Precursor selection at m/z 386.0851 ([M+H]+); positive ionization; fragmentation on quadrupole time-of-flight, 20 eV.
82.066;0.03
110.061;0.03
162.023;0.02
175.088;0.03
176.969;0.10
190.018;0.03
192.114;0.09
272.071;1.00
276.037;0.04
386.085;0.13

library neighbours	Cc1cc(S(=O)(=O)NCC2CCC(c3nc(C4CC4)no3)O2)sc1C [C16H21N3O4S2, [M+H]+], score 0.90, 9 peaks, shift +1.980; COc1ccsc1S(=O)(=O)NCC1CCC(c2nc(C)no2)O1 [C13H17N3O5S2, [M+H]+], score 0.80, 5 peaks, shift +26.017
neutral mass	385.0766
candidate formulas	C15H19N3O5S2 (+3.1 ppm), C15H20ClN5OS2 (-5.1 ppm), C9H15ClF2N9O2P (+9.2 ppm); 162 CHNOPSFCl formulas within 10 ppm
formula	C15H19N3O5S2
smiles	COc1ccsc1S(=O)(=O)NCC1CCC(c2nc(C3CC3)no2)O1
